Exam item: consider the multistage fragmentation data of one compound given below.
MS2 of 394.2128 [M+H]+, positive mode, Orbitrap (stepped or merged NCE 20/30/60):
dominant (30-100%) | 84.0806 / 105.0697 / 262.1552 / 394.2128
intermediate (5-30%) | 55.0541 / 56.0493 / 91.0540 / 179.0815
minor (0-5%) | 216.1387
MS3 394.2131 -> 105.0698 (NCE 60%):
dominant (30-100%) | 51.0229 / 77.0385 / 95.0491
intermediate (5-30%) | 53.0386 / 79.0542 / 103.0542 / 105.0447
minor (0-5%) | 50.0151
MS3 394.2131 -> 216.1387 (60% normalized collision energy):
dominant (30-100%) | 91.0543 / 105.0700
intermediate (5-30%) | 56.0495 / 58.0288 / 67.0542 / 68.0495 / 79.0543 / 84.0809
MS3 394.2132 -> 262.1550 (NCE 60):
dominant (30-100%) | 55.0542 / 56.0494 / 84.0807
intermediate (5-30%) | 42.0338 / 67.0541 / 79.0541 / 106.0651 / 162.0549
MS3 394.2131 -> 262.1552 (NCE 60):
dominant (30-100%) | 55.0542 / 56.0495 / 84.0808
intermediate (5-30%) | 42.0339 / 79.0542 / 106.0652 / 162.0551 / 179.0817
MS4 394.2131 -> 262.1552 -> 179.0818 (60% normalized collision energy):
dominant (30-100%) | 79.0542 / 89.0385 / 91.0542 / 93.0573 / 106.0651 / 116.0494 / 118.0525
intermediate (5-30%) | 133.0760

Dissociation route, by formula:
C23H28N3O3+ -(C15H19N3O3)-> C8H9+
C23H28N3O3+ -(C9H10N2O2)-> C14H18NO+
C23H28N3O3+ -(C9H8O)-> C14H20N3O2+ -(C5H9N)-> C9H11N2O2+
Give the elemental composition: C23H27N3O3. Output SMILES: O=C(NC1CCN(C(=O)CCc2ccccc2)CC1)c1cc(C2CC2)[nH]c(=O)c1.
